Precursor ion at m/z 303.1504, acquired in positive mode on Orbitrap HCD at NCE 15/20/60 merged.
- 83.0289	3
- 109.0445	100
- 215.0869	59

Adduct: [M+H]+
Candidate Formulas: C17H19FN2O2 (+0.2 ppm), C20H18N2O (+4.0 ppm), C12H19F5N2O (+4.5 ppm); 15 CHNOPSFCl formulas within 5 ppm
Formula: C17H19FN2O2
Precursor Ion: C17H20FN2O2+
Fragments: 215.0869 C14H12FO+; 109.0445 C7H6F+
Diagnostic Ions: 109.0445 = fluorobenzyl
Name: Safinamide
Smiles: c1ccc(F)cc1COc1ccc(CNC(C)C(N)=O)cc1
